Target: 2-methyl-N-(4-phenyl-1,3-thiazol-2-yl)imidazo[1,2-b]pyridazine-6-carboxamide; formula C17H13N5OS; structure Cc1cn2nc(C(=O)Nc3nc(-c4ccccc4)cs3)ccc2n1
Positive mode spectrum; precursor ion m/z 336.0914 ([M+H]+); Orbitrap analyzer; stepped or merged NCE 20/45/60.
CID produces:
>30%: 135.0261	203.0273 [C10H7N2OS+]	336.0910 [C17H14N5OS+] | 5-30%: 91.0540	134.0710 [C7H8N3+]	176.0165 | <5%: 134.0184	148.0214	160.0215 [C9H6NS+]
